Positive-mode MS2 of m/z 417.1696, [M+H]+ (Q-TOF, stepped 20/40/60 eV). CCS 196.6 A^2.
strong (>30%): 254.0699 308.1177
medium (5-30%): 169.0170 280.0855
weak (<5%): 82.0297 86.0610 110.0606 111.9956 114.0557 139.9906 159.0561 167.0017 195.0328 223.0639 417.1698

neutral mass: 416.1615
candidate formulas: C21H25ClN4O3 (+1.9 ppm), C19H21FN6O4 (+3.6 ppm), C30H24S (+5.9 ppm), C21H30ClFO3S (+8.4 ppm); 157 CHNOPSFCl formulas within 10 ppm
formula: C21H25ClN4O3
fragments: 280.0855 C13H15ClN3O2+, 254.0699 C11H13ClN3O2+, 169.0170 C7H6ClN2O+
smiles: Cc1ccnc(OC2CCN(c3ncc(C(=O)N4CCOCC4)cc3Cl)CC2)c1
name: 4-(5-chloro-6-{4-[(4-methylpyridin-2-yl)oxy]piperidin-1-yl}pyridine-3-carbonyl)morpholine
